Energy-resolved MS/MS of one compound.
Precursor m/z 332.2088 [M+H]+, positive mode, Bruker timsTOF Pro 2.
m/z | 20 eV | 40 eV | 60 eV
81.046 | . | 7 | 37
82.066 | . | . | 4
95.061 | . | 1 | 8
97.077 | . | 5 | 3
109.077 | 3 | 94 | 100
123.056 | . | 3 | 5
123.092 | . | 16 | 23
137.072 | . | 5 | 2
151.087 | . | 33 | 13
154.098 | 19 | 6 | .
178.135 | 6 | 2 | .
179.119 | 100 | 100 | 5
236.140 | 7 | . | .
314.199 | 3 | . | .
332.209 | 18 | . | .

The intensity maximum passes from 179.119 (C10H15N2O+) at low energy to 109.077 (C6H9N2+) at high energy.
FRAGMENTS	179.119 C10H15N2O+, 154.098 C7H12N3O+, 151.087 C8H11N2O+, 123.092 C7H11N2+, 109.077 C6H9N2+, 81.046 C4H5N2+
FORMULA	C17H25N5O2
SMILES	CCn1cc(C2OCCCC2NC(=O)Cn2nc(C)cc2C)cn1
NAME	2-(3,5-dimethyl-1H-pyrazol-1-yl)-N-[(2R,3S)-2-(1-ethyl-1H-pyrazol-4-yl)oxan-3-yl]acetamide
